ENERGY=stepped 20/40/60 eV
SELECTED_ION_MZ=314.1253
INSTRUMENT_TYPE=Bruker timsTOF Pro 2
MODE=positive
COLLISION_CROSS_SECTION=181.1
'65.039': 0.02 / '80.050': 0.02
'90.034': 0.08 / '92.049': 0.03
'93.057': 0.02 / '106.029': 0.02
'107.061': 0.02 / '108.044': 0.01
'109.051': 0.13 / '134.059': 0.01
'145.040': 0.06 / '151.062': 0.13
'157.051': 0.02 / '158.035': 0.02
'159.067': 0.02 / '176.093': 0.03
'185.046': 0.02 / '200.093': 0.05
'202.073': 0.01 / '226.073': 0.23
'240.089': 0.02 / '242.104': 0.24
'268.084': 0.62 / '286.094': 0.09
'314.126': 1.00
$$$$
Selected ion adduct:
[M+H]+
MONOISOTOPIC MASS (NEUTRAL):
313.1175
Formula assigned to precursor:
C15H16N5O3+
Which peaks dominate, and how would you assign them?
286.094 C13H12N5O3+; 268.084 C13H10N5O2+; 242.104 C12H12N5O+; 226.073 C11H8N5O+; 200.093 C10H10N5+; 151.062 C6H7N4O+; 109.051 C4H5N4+; 90.034 C6H4N+
Composition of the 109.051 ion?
C4H5N4+
Can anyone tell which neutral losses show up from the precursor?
C2H4 (ethylene) to 286.094; C2H6O (ethanol) to 268.084; C4H8O2 (C4H8O2) to 226.073
Give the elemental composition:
C15H15N5O3
How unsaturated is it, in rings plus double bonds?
11
Functional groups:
carbamate, benzene ring, pyrimidine
Structural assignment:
CCOC(=O)Nc1ccc(Oc2cc(C)nc3ncnn23)cc1
